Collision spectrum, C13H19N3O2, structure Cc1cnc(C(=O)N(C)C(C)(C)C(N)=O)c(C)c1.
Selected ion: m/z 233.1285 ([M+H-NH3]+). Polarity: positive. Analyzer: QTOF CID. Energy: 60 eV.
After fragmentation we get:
# >30%
77.039 [C6H5+] 79.055 106.066 [C7H8N+]
Ion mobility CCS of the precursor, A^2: 151.0
